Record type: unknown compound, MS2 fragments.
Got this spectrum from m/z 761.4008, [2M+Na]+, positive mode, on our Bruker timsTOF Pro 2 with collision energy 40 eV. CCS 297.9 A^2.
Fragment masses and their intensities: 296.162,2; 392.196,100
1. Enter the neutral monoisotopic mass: 369.2052
2. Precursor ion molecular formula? C42H54N6NaO6+
3. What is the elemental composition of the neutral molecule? C21H27N3O3
4. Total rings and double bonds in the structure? 10
5. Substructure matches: amide, benzene ring
6. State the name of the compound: N-[4-(pyrazin-2-yloxy)cyclohexyl]-2-(2,4,6-trimethylphenoxy)acetamide
7. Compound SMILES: Cc1cc(C)c(OCC(=O)NC2CCC(Oc3cnccn3)CC2)c(C)c1
